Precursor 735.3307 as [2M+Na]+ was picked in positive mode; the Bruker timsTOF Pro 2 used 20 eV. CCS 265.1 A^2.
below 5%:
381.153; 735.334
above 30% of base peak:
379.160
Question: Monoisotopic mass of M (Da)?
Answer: 356.1705
Question: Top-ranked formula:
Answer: C16H28N4OS2
